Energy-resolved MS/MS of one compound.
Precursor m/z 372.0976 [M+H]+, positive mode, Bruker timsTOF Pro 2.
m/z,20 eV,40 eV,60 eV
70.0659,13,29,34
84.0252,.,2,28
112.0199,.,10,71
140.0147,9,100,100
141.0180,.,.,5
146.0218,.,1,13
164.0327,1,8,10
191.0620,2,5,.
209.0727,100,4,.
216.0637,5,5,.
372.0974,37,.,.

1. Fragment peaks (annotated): 146.0218 C6H3F3N+, 140.0147 C6H3FNO2+, 70.0659 C4H8N+
2. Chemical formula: C16H13F4N3O3
3. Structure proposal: O=C(c1cc(F)cnc1O)N1CCC(Oc2ccc(C(F)(F)F)cn2)C1
4. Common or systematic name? 5-fluoro-3-(3-{[5-(trifluoromethyl)pyridin-2-yl]oxy}pyrrolidine-1-carbonyl)pyridin-2-ol
